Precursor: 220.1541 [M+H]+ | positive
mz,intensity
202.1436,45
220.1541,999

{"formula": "C10H21NO4", "fragments": "202.1436 C10H20NO3+", "smiles": "C(C)CCN1CC(O)C(O)C(O)C1CO", "name": "Miglustat", "instrument": "Orbitrap ID-X", "collision_energy": "15% (normalized)"}
